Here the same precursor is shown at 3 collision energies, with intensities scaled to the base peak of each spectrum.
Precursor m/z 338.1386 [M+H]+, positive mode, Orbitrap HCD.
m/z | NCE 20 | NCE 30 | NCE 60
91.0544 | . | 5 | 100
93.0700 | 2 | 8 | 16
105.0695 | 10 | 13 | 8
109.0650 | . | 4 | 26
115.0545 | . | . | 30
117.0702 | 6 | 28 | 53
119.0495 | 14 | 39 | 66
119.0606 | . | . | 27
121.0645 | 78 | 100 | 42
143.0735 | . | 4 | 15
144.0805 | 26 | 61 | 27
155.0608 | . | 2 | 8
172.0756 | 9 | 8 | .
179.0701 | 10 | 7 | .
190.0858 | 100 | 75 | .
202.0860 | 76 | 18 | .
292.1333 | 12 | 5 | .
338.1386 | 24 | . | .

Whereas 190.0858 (C11H12NO2+) is the most intense fragment under gentle conditions, 91.0544 (C7H7+) prevails under harsh ones.
Which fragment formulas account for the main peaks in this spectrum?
292.1333 C19H18NO2+, 202.0860 C12H12NO2+, 190.0858 C11H12NO2+, 179.0701 C10H11O3+, 144.0805 C10H10N+, 143.0735 C10H9N+, 121.0645 C8H9O+, 119.0495 C8H7O+
Molecular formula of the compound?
C20H19NO4
Q: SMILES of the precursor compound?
Cc1ccc(-c2cc(COC(=O)COc3ccccc3C)no2)cc1
